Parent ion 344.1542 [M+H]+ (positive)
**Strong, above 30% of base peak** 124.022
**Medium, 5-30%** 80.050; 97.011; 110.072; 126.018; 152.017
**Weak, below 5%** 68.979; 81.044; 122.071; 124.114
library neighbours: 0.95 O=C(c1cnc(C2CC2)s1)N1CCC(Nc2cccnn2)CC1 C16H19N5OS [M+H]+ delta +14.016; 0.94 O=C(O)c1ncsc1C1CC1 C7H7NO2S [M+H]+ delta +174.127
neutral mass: 343.1467
formula: C17H21N5OS
fragments: 152.017 C7H6NOS+, 124.022 C6H6NS+, 110.072 C5H8N3+, 80.050 C5H6N+
smiles: CN(c1cccnn1)C1CCN(C(=O)c2cnc(C3CC3)s2)CC1
instrument: Bruker timsTOF Pro 2
collision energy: 60 eV
ccs: 187.1
